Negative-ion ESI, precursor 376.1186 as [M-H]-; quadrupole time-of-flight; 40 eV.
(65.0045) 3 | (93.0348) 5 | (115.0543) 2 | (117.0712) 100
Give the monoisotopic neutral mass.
377.1263
Anyone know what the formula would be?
C22H19NO5
Annotate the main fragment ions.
117.0712 C9H9-; 93.0348 C6H5O-; 65.0045 C4HO-
SMILES:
O=C(O)C1CN(C(=O)c2ccc(Oc3ccccc3)o2)CC1c1ccccc1
Which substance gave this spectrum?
(3S,4R)-1-(5-phenoxyfuran-2-carbonyl)-4-phenylpyrrolidine-3-carboxylic acid
